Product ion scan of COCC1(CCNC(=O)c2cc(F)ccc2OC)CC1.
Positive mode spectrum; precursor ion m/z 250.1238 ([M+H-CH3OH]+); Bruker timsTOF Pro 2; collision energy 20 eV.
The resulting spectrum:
intense [>30%]: 153.035 [C8H6FO2+] / 250.124 [C14H17FNO2+]
moderate [5-30%]: 170.062 [C8H9FNO2+] / 182.062 [C9H9FNO2+]
faint [<5%]: 81.070 [C6H9+]
